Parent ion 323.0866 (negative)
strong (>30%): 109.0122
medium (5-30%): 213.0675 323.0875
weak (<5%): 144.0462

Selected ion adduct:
[M-H]-
Possible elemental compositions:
C12H22Cl2N4S (-1.1 ppm), C15H17FN2O3S (-1.6 ppm), C18H16N2O2S (+1.9 ppm), C12H18ClF5O2 (+7.2 ppm), C11H17FN2O8 (-9.3 ppm); 73 CHNOPSFCl formulas within 10 ppm
Neutral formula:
C18H16N2O2S
What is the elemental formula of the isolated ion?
C18H15N2O2S-
Exercise: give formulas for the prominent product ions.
213.0675 C12H9N2O2-, 144.0462 C9H6NO-, 109.0122 C6H5S-
Connectivity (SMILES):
c1(C(=O)NCCSc2ccccc2)cc2ccccc2c(=O)[nH]1
Instrument:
Bruker timsTOF Pro 2
Energy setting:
20 eV
CCS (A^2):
178.1
